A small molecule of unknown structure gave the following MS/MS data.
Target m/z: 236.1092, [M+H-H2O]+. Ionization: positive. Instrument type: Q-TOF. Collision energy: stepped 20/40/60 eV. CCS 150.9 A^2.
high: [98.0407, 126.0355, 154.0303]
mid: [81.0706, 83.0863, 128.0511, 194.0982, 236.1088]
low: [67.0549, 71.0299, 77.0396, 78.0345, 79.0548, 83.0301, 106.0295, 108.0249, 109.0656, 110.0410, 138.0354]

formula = C13H16FNO3
groups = amide, phenol, alcohol, benzene ring, aryl fluoride
smiles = c1ccc(O)c(NC(=O)CC2(O)CCCC2)c1F
